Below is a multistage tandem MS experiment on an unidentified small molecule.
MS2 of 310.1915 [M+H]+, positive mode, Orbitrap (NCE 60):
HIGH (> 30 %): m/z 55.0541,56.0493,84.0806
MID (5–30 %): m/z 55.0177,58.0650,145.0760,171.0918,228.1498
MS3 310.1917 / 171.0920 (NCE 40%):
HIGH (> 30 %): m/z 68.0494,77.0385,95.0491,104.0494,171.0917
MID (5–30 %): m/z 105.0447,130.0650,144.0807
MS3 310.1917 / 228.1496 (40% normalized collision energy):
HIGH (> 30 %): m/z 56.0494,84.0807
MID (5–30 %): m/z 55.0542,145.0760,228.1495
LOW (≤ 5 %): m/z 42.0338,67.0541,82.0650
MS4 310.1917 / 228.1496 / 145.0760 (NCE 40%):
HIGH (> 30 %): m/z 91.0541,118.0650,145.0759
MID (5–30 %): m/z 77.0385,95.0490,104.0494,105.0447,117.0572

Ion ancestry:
C19H24N3O+, minus C8H13NO gives C11H11N2+
C19H24N3O+, minus C5H6O gives C14H18N3+, minus C5H9N gives C9H9N2+
Question: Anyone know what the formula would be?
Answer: C19H23N3O
Question: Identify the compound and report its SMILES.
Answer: C1CCC1C(=O)N1CCC(c2cnn(-c3ccccc3)c2)CC1
Question: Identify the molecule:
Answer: 1-CYCLOBUTANECARBONYL-4-(1-PHENYL-1H-PYRAZOL-4-YL)PIPERIDINE
